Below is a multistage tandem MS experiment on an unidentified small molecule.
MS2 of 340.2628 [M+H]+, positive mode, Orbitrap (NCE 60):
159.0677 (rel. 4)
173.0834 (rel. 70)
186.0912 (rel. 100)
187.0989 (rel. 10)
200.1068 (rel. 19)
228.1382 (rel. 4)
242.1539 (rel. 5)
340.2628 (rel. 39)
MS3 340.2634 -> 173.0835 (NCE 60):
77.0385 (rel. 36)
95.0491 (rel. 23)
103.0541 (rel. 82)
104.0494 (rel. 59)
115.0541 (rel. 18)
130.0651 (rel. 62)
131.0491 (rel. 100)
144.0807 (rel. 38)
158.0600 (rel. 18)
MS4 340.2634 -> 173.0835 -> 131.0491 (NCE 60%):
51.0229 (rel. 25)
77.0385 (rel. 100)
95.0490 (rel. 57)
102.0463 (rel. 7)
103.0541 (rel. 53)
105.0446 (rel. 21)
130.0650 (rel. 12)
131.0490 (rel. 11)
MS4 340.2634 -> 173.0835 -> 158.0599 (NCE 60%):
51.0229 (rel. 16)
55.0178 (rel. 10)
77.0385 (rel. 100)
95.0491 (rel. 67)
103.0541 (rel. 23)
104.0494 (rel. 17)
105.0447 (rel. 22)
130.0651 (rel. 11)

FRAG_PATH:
C23H34NO+ -(C12H23)-> C11H11NO+ -(C2H4N)-> C9H7O+
C23H34NO+ -(C12H23)-> C11H11NO+ -(CH3)-> C10H8NO+
Q: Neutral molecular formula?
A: C23H33NO
Q: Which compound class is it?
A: Organoheterocyclic compounds > Quinolines and derivatives
Q: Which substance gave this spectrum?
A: Evocarpine
Q: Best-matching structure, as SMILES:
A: CCCCC=CCCCCCCCc1cc(=O)c2ccccc2n1C
Q: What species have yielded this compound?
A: Tetradium ruticarpum
